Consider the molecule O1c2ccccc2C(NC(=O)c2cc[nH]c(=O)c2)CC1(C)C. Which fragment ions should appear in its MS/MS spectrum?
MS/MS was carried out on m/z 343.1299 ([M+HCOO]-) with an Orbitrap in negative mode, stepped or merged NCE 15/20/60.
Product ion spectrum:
41.998 (6), 44.998 (3), 93.034 (6), 94.030 (6), 118.030 (2), 119.025 (2), 120.046 (3), 137.036 (3), 147.020 (70), 198.056 (4), 297.124 (100)
